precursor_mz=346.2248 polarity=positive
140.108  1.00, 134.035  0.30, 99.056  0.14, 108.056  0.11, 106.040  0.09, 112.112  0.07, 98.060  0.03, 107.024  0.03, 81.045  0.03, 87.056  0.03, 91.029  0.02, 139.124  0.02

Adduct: [M+H]+
Neutral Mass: 345.2165
Candidate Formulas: C17H32ClN3O2 (-2.3 ppm), C18H27N5O2 (+3.0 ppm), C15H31N5O2S (-6.7 ppm); 17 CHNOPSFCl formulas within 10 ppm
Formula: C18H27N5O2
Smiles: CC(C)(C)n1cc(C#N)cc1NC(=O)NCCN1CCCCCC1=O
Instrument: Bruker timsTOF Pro 2
Collision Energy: 60 eV
Ccs: 194.8
